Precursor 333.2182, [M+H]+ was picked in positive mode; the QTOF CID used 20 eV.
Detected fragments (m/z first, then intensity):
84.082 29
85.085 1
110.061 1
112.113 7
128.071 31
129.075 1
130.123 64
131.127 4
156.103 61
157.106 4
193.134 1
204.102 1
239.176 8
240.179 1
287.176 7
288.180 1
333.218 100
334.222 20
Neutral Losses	C2H6O (ethanol) to 287.176
Formula	C19H28N2O3
Groups	urea, benzene ring, piperidine
Smiles	CCOC1CCN(C(=O)NC2CCCC2Oc2ccccc2)CC1
